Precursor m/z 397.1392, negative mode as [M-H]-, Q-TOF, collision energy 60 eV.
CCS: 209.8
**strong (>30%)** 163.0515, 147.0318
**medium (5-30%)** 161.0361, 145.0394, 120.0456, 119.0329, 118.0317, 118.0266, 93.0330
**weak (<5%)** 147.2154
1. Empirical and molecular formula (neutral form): C21H22N2O6
2. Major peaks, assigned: 163.0515 C8H7N2O2-, 161.0361 C8H5N2O2-, 145.0394 C8H5N2O-, 120.0456 C7H6NO-, 93.0330 C6H5O-
3. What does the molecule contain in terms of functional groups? ester; amide; lactam; methoxy; benzene ring
4. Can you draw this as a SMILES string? CCOC(=O)CC(NC(=O)c1ccc2c(c1)OCC(=O)N2)c1cccc(OC)c1
